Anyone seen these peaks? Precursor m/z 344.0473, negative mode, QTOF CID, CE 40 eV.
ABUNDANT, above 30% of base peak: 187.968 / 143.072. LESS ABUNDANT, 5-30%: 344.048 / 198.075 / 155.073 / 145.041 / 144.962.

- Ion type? [M-H]-
- Composition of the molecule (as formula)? C15H17Cl2NO4
- Annotated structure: O=C(NCC(C(=O)O)C1CCOCC1)c1cc(Cl)ccc1Cl
